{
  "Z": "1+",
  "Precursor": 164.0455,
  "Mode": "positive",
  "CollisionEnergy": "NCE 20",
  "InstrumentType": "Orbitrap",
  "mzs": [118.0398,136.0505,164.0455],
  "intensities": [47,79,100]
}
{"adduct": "[M+H]+", "neutral_mass": "163.0382", "candidate_formulas": "C7H5N3O2 (+0.3 ppm)", "formula": "C7H5N3O2", "precursor_ion": "C7H6N3O2+", "neutral_losses": "CO (carbon monoxide) to 136.0505, CH2O2 (formic acid (or H2O + CO)) to 118.0398", "smiles": "O=C(O)c1ncnc2[nH]ccc12", "name": "7H-PYRROLO[2,3-D]PYRIMIDINE-4-CARBOXYLIC ACID"}
